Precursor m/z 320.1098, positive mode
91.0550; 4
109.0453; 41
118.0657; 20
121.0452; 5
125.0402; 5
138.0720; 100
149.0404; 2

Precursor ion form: [M+H]+
Write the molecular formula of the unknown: C17H15F2NO3
Identify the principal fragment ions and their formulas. 121.0452 C8H6F+, 109.0453 C7H6F+
What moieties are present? carboxylic acid; amide; benzene ring; aryl fluoride
Give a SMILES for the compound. O=C(Cc1cccc(F)c1)NC(Cc1ccc(F)cc1)C(=O)O
Identify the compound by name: 3-(4-fluorophenyl)-2-[2-(3-fluorophenyl)acetamido]propanoic acid
Instrument: Bruker timsTOF Pro 2
CE: 40 eV
Collision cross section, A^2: 165.9
